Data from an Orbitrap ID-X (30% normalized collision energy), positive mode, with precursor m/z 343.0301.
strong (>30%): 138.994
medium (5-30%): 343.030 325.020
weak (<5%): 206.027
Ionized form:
[M+H]+
Formula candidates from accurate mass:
C10H10F3N2O6P (-0.1 ppm), C17H11ClN2O2S (-0.4 ppm), C16H13Cl2FO3 (+0.7 ppm), C14H6N4O7 (-2.4 ppm), C19H12Cl2O2 (+4.1 ppm); 66 CHNOPSFCl formulas within 5 ppm
Which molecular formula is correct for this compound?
C17H11ClN2O2S
Major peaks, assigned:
325.020 C17H10ClN2OS+; 138.994 C7H4ClO+
Please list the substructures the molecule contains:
amide; benzene ring; thiazole; aryl chloride
Enter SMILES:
c12ccccc1-c1nc(NC(=O)c3ccccc3Cl)sc1CO2
